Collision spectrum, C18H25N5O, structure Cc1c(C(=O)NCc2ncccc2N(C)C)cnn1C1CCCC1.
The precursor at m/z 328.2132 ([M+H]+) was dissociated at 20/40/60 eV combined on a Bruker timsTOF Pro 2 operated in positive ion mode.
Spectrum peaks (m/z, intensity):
109.0401 100 C5H5N2O+
328.2139 39 C18H26N5O+
135.0921 36 C8H11N2+
177.1027 34 C10H13N2O+
123.0921 6 C7H11N2+
92.0498 4 C6H6N+
82.0290 2
Ion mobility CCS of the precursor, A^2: 188.2
